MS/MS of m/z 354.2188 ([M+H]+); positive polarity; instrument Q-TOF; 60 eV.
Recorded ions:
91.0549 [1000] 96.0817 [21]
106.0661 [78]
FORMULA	C21H27N3O2
FRAGMENTS	106.0661 C7H8N+; 91.0549 C7H7+
SMILES	Cc1ccncc1CNC(=O)CC1(O)CCCN(Cc2ccccc2)C1
